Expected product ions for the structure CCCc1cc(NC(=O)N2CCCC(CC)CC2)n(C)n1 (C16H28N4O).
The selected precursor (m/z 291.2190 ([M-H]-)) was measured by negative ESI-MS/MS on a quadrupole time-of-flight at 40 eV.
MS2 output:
120.020 (226, C5H2N3O-), 124.079 (91, C7H10NO-), 135.043 (205, C6H5N3O-), 138.104 (369, C7H12N3-), 149.060 (369, C7H7N3O-), 164.083 (862, C8H10N3O-), 291.220 (999, C16H27N4O-)
